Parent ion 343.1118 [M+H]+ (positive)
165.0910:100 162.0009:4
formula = C18H18N2O3S
fragments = 165.0910 C10H13O2+, 162.0009 C8H4NOS+
smiles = COc1ccc(C(C)NC(=O)c2ccc3ncsc3c2)cc1OC
instrument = Orbitrap ID-X
collision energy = 15% (normalized)
